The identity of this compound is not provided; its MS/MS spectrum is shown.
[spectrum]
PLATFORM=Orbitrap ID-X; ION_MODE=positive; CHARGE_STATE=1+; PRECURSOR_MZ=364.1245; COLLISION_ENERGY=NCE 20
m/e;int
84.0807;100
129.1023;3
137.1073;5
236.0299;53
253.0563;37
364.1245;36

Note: [M+H]+ assumed; M = 364.1245 - 1.0073 = 363.1172 Da.
Mass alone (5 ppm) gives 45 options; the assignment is C18H22ClN3OS, error 0.0 ppm, RDBE 9.
Fragment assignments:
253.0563 C12H14ClN2S+, loss of C6H9NO
236.0299 C12H11ClNS+, loss of C6H12N2O
137.1073 C8H13N2+, loss of C10H10ClNOS
84.0807 C5H10N+, loss of C13H13ClN2OS; tetrahydropyridinium (piperidine type)
This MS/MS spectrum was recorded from Cc1sc(C(C)NC(=O)C2CCCCN2)nc1-c1ccc(Cl)cc1, which has the formula C18H22ClN3OS.
